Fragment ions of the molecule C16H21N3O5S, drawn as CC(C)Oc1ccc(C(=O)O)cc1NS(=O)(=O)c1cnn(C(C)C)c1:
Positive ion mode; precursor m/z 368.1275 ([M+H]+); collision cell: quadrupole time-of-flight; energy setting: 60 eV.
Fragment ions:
153.043 100
136.040 77 "C7H6NO2+"
135.032 4 "C7H5NO2+"
130.992 14 "C3H3N2O2S+"
124.040 3 "C6H6NO2+"
108.045 26 "C6H6NO+"
107.038 16 "C6H5NO+"
80.050 13 "C5H6N+"
CCS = 187.6
